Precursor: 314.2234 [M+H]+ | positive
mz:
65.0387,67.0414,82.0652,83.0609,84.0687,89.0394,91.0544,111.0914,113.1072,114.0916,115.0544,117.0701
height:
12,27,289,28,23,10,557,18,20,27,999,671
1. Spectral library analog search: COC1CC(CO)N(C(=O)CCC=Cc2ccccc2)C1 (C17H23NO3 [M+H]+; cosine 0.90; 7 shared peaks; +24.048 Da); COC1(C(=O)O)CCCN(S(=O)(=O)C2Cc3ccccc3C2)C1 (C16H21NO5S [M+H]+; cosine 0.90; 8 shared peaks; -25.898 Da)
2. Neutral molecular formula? C19H27N3O
3. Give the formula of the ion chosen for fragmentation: C19H28N3O+
4. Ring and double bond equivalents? 8
5. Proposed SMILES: CC(C(=O)NC1CC1)N1CCN(CC=Cc2ccccc2)CC1
6. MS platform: Bruker timsTOF Pro 2
7. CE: 60 eV
8. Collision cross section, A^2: 181.7
